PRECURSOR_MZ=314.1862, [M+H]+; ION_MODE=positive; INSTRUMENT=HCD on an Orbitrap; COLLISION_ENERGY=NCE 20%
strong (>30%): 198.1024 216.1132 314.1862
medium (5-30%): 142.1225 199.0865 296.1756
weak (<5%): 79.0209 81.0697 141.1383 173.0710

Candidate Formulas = C18H23N3O2 (-0.3 ppm), C9H25FN7O2P (-0.7 ppm), C8H21F2N9O2 (+0.9 ppm), C13H24ClN7 (+2.4 ppm), C11H23N9S (-2.5 ppm); 13 CHNOPSFCl formulas within 5 ppm
Formula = C18H23N3O2
Fragments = 296.1756 C18H22N3O+; 216.1132 C12H14N3O+; 199.0865 C12H11N2O+; 198.1024 C12H12N3+; 142.1225 C8H16NO+
Smiles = CC(C)CCC(=O)NCCNC(=O)c1ccc2ccccc2n1
Name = N-{2-[(4-methylpentanoyl)amino]ethyl}-2-quinolinecarboxamide
